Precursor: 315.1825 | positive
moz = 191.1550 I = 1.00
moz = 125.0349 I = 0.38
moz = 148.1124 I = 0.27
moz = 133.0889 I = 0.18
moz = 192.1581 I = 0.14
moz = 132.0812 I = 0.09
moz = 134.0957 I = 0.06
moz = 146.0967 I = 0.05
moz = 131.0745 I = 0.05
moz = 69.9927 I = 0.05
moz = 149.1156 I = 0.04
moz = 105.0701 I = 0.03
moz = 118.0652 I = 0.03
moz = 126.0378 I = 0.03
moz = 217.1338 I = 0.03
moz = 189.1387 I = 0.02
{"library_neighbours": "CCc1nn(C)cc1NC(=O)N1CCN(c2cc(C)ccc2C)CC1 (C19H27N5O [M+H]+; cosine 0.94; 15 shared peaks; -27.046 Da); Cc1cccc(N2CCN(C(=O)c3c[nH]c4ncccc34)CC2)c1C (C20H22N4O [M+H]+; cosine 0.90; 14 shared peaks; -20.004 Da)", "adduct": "[M+H]+", "candidate_formulas": "C17H22N4O2 (+3.0 ppm), C13H28ClFN2O3 (-6.4 ppm), C12H20F2N8 (-8.5 ppm); 28 CHNOPSFCl formulas within 10 ppm", "formula": "C17H22N4O2", "precursor_ion": "C17H23N4O2+", "fragments": "191.1550 C12H19N2+; 148.1124 C10H14N+; 125.0349 C5H5N2O2+", "groups": "aniline nitrogen; urea; benzene ring; piperazine", "name": "4-(2,3-dimethylphenyl)-N-(5-methyl-1,2-oxazol-3-yl)piperazine-1-carboxamide", "smiles": "C(=O)(Nc1cc(C)on1)N1CCN(c2cccc(C)c2C)CC1", "instrument": "Bruker timsTOF Pro 2", "collision_energy": "stepped 20/40/60 eV", "ccs": "172.2"}
